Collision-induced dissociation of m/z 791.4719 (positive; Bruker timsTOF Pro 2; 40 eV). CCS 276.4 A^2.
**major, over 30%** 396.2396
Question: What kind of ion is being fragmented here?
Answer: [2M+H]+
Question: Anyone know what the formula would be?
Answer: C22H29N5O2
Question: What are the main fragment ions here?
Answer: 396.2396 C22H30N5O2+
